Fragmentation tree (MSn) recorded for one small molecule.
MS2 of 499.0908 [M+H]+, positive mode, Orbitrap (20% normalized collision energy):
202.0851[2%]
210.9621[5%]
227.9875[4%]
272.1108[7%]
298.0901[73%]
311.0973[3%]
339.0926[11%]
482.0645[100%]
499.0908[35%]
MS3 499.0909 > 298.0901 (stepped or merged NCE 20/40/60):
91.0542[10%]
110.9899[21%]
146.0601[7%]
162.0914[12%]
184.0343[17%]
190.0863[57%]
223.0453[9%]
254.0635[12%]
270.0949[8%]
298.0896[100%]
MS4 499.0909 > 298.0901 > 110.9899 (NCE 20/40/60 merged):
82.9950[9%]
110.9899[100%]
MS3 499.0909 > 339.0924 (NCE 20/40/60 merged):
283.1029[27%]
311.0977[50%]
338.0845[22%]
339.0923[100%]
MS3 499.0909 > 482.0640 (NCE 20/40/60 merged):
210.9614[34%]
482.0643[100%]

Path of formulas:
C25H24ClN2O3S2+ -(C8H8ClNOS)-> C17H16NO2S+
C25H24ClN2O3S2+ -(H3N)-> C25H21ClNO3S2+
formula	C25H23ClN2O3S2
smiles	O=C1CC(c2ccc(N3CCOCC3)cc2)(c2ccsc2)NC(=O)C1Sc1ccccc1Cl
